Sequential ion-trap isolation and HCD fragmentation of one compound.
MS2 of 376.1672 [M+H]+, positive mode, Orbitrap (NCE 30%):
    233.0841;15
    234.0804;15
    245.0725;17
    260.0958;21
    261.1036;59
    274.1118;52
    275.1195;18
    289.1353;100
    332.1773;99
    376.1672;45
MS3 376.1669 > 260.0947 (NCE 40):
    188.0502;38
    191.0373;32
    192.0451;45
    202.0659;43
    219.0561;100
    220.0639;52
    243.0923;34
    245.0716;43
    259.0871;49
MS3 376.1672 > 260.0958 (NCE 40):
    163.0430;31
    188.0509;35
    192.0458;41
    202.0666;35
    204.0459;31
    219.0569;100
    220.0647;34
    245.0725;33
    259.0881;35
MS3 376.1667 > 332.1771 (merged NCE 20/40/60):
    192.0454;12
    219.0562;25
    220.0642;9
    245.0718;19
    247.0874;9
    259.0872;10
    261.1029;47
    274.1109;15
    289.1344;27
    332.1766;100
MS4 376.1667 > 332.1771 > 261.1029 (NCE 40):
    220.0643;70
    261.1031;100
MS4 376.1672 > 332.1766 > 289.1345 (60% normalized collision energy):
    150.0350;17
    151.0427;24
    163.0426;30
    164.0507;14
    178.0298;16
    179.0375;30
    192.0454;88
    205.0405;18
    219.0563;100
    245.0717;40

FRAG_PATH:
C19H23FN3O4+ -(C5H10NO2)-> C14H13FN2O2+
C19H23FN3O4+ -(CO2)-> C18H23FN3O2+ -(C4H9N)-> C14H14FN2O2+
C19H23FN3O4+ -(CO2)-> C18H23FN3O2+ -(C2H5N)-> C16H18FN2O2+
Best-fit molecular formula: C19H22FN3O4
Annotated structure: C1(n2cc(C(=O)O)c(=O)c3cc(F)c(N4CCNC(C)C4)c(OC)c32)CC1
Name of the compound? Gatifloxacin
